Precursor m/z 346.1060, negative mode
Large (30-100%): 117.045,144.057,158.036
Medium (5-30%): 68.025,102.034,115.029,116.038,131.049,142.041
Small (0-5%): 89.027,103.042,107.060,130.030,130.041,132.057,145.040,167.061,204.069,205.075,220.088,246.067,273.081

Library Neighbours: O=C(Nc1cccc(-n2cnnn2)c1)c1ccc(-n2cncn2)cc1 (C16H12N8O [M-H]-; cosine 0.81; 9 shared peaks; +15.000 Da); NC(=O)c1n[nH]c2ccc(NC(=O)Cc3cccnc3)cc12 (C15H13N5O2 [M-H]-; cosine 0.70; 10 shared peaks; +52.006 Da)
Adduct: [M-H]-
Neutral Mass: 347.1131
Candidate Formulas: C17H13N7O2 (+0.6 ppm), C12H16F3N7S (-2.1 ppm), C16H26ClNOS2 (-3.3 ppm), C13H21N3O6S (-5.3 ppm), C17H15F6N (+6.9 ppm); 74 CHNOPSFCl formulas within 10 ppm
Formula: C17H13N7O2
Precursor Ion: C17H12N7O2-
Rdbe: 15
Groups: amide, benzene ring, pyrazole
Smiles: NC(=O)c1n[nH]c2ccc(NC(=O)c3ccc(-n4cnnc4)cc3)cc12
Instrument: Bruker timsTOF Pro 2
Collision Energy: 60 eV
Ccs: 195.1
